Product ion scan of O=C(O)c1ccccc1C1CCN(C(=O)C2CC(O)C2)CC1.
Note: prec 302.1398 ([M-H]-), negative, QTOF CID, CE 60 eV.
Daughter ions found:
66.0348/5
85.0657/19
93.0598/5
94.0301/2
96.0459/100
108.0195/3
108.0454/2
112.0391/5
112.0770/5
116.0498/4
154.0649/4
